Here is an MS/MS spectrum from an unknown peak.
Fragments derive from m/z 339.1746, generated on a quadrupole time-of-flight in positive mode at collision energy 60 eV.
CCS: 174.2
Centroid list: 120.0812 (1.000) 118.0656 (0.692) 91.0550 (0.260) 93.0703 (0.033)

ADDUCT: [M+H]+
FORMULA: C17H26N2O3S
SMILES: Cc1ccccc1N(CC(=O)N1CC(C)(C)C1(C)C)S(C)(=O)=O
